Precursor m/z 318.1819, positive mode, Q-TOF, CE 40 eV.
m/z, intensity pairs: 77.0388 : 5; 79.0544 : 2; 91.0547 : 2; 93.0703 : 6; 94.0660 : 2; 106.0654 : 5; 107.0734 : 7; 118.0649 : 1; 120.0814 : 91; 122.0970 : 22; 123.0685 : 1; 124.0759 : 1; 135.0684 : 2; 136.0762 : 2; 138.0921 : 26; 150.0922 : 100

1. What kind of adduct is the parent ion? [M+H]+
2. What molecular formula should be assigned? C17H23N3O3
3. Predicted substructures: amide, lactam, methoxy, pyridine
4. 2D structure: COc1nc(C)cc(C)c1CNC(=O)C1CC(=O)N(C2CC2)C1
